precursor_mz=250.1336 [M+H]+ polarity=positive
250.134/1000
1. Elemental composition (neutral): C16H15N3
2. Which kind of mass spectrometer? Orbitrap ID-X
3. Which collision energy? 20% (normalized)
